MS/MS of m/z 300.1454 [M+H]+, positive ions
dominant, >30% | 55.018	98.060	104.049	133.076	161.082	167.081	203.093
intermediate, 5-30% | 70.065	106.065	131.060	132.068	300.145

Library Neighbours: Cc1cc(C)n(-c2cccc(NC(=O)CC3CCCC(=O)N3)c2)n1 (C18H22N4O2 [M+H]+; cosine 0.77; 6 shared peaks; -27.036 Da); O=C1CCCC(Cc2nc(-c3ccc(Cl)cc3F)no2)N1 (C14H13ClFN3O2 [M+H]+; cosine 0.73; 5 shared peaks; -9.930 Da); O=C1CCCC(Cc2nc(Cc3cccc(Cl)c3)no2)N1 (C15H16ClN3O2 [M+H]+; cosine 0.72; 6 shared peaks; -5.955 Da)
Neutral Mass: 299.1382
Formula: C15H17N5O2
Precursor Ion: C15H18N5O2+
Fragments: 161.082 C8H9N4+, 98.060 C5H8NO+, 55.018 C3H3O+
Rdbe: 10
Smiles: O=C(CC1CCCC(=O)N1)Nc1cn(-c2ccccc2)nn1
Instrument: Orbitrap ID-X, MSn scans merged into one pseudo-MS2
Collision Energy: NCE 20/30/40/60 merged
